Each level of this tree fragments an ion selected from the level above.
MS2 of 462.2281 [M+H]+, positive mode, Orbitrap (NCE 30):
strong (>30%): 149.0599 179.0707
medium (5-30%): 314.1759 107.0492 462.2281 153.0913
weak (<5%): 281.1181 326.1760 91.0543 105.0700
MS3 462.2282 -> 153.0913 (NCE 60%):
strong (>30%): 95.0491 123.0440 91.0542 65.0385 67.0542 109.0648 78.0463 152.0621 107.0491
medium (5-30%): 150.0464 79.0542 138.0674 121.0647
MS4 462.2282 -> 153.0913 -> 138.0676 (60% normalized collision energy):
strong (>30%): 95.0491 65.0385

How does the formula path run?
C28H32NO5+ -(C19H19NO3)-> C9H13O2+ -(CH3)-> C8H10O2+
{"formula": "C28H31NO5", "smiles": "COc1cc(C(=O)N(CCCc2ccccc2)Cc2ccc(CC(=O)O)cc2)cc(OC)c1C"}
